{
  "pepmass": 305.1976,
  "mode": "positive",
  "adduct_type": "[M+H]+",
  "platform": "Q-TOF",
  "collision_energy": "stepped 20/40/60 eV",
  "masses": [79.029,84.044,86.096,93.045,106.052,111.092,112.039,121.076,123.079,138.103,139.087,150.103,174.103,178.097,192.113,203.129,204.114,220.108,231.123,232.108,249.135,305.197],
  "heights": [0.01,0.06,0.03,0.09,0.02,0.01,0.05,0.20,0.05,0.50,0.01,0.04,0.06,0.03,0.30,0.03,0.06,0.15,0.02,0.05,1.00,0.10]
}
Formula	C16H24N4O2
Fragments	249.135 C12H17N4O2+; 220.108 C11H14N3O2+; 192.113 C10H14N3O+; 138.103 C7H12N3+; 121.076 C7H9N2+
Smiles	CC(C)c1nccnc1NC(=O)C1CC(=O)N(C(C)(C)C)C1
Name	1-tert-butyl-5-oxo-N-[3-(propan-2-yl)pyrazin-2-yl]pyrrolidine-3-carboxamide
